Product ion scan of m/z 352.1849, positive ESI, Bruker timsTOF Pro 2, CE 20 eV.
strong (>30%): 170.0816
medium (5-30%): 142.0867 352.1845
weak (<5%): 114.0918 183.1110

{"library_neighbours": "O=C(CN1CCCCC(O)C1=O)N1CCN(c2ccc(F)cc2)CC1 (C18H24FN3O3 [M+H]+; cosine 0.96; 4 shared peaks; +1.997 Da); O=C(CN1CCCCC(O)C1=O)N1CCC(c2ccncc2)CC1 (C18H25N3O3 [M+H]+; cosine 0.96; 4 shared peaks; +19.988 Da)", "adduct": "[M+H]+", "formula": "C15H24F3N3O3", "fragments": "183.1110 C7H14F3N2+; 170.0816 C8H12NO3+; 142.0867 C7H12NO2+", "groups": "amide, lactam, alcohol, tertiary amine, trifluoromethyl", "smiles": "O=C(CN1CCCCC(O)C1=O)N1CCCN(CC(F)(F)F)CC1"}
